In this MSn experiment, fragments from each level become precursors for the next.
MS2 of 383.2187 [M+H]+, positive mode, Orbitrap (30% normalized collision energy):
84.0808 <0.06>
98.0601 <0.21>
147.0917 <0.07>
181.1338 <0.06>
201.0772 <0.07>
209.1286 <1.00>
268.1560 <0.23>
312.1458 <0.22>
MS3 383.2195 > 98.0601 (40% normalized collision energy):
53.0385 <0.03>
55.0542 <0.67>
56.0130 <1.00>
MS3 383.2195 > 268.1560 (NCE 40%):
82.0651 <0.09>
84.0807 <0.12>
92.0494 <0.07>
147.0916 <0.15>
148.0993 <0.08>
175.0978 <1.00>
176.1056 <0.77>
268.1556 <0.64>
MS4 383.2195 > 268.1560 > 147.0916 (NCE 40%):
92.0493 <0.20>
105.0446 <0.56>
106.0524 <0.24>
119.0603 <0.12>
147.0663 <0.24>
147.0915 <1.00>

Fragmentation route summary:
C20H27N6O2+ -(C15H19N5O)-> C5H8NO+
C20H27N6O2+ -(C5H9NO2)-> C15H18N5+ -(C6H7N3)-> C9H11N2+
Anyone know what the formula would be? C20H26N6O2. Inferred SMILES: O=C(Nc1cnn(Cc2ccncc2)c1)C1CCCN(C(=O)N2CCCC2)C1.
